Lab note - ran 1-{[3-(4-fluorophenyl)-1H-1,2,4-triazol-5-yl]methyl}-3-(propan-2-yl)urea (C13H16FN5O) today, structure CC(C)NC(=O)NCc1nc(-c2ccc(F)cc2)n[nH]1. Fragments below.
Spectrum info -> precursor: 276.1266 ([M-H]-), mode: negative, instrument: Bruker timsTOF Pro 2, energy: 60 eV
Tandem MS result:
100.020; 3 / 120.025; 12 / 175.056; 100 / 191.073; 12 = C9H8FN4-
